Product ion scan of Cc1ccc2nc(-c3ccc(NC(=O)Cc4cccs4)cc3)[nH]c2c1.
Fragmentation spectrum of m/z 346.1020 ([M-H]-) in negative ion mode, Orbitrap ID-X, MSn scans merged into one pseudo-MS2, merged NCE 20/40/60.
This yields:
346.1018 / 16 <C20H16N3OS->; 248.0828 / 17 <C15H10N3O->; 222.1035 / 9 <C14H12N3->; 221.0956 / 100 <C14H11N3->; 220.0879 / 9 <C14H10N3->; 194.0848 / 30 <C13H10N2->; 193.0770 / 5 <C13H9N2->; 90.0349 / 4 <C6H4N->
